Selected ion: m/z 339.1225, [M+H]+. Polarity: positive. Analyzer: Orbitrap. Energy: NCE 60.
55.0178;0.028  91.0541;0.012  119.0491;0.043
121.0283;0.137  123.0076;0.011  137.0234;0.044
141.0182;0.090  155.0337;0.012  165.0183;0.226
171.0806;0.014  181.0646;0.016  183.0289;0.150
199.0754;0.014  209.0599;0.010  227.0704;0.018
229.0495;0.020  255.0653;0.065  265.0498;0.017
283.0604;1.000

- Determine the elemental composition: C20H18O5
- Main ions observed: 283.0604 C16H11O5+; 255.0653 C15H11O4+
- What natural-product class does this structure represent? Shikimates and Phenylpropanoids > Isoflavonoids > Isoflavones
- Give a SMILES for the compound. CC(C)=CCc1c(O)cc2occ(-c3ccc(O)cc3)c(=O)c2c1O
- Common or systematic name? Wighteone
- In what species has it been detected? Lupinus albus, Erythrina suberosa, Erythrina variegata and others
